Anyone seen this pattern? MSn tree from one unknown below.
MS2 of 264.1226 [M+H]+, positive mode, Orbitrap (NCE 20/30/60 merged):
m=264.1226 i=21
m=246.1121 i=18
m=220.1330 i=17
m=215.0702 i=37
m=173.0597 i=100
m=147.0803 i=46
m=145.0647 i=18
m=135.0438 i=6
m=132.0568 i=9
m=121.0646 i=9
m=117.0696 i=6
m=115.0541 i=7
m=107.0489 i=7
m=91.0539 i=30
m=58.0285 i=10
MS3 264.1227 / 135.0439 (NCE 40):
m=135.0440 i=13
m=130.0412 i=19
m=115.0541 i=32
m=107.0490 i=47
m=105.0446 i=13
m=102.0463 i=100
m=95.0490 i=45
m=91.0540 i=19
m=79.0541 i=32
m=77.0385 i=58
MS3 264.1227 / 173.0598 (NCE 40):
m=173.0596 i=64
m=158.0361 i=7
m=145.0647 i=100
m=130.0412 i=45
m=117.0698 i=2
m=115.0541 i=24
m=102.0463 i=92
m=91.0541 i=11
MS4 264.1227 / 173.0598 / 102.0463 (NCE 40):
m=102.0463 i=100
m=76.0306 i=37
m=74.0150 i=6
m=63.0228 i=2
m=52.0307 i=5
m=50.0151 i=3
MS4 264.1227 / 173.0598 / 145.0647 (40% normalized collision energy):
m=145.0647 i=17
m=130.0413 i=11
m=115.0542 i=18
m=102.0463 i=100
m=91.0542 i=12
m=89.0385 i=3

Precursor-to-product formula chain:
C14H18NO4+, minus C6H11NO2 gives C8H7O2+
C14H18NO4+, minus C3H9NO2 gives C11H9O2+, minus C3H3O2 gives C8H6+
C14H18NO4+, minus C3H9NO2 gives C11H9O2+, minus CO gives C10H9O+
Predicted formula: C14H17NO4
What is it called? 2-(4-methoxyphenyl)-1-methyl-6-oxopiperidine-3-carboxylic acid
Structure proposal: COc1ccc(C2C(C(=O)O)CCC(=O)N2C)cc1
